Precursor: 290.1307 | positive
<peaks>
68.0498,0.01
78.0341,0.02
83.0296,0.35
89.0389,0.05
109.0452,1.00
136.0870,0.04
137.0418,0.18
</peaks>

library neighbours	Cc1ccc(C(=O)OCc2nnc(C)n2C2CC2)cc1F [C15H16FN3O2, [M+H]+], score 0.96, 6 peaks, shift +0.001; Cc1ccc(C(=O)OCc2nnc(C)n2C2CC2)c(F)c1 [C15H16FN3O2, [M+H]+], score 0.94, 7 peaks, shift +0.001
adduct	[M+H]+
formula	C15H16FN3O2
precursor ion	C15H17FN3O2+
fragments	136.0870 C7H10N3+, 109.0452 C7H6F+, 89.0389 C7H5+
diagnostic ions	109.0452 = fluorobenzyl
smiles	Cc1cc(C(=O)OCc2nnc(C)n2C2CC2)ccc1F
instrument	Bruker timsTOF Pro 2
collision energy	60 eV
ccs	169.2
